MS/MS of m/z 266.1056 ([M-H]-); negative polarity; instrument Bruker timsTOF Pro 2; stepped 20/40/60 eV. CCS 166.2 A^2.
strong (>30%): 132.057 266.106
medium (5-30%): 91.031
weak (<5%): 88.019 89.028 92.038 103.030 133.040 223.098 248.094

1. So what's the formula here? C14H13N5O
2. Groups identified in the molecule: amide; pyridine
3. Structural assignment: Cc1cncc(NC(=O)c2ccc3nnc(C)n3c2)c1
